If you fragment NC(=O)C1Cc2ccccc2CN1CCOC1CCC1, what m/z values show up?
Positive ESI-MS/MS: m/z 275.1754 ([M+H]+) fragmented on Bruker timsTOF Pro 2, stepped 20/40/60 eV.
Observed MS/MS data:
MAJOR [> 30 %]	230.1546 [C15H20NO+]
MODERATE [5–30 %]	115.0546 [C9H7+] / 130.0655 [C9H8N+] / 158.0969 [C11H12N+] / 160.1127 [C11H14N+] / 174.0920 [C11H12NO+] / 176.1070 [C11H14NO+] / 275.1761 [C16H23N2O2+]
